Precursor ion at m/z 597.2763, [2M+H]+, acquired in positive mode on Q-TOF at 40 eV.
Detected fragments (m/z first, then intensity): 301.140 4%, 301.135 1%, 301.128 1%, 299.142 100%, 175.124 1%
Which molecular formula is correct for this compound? C14H22N2O3S. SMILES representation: CCS(=O)(=O)c1ccc(N2CCN(CCO)CC2)cc1.
